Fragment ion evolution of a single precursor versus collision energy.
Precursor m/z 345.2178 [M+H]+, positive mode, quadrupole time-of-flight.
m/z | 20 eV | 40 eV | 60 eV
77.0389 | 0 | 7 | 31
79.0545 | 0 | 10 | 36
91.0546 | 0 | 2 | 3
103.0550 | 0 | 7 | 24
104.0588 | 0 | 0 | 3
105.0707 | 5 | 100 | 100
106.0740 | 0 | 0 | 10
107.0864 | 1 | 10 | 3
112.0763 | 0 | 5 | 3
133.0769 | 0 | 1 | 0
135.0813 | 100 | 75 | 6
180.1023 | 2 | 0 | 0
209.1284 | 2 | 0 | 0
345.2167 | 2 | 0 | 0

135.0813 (C9H11O+) rules the low-energy spectrum, and 105.0707 (C8H9+) rules the high-energy one.
Note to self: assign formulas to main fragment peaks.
135.0813 C9H11O+, 105.0707 C8H9+, 103.0550 C8H7+, 79.0545 C6H7+, 77.0389 C6H5+
What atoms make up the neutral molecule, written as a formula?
C20H28N2O3
What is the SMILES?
COc1ccc(C)cc1CN(C)C(=O)C1CCN(C(=O)C2CC2)CC1
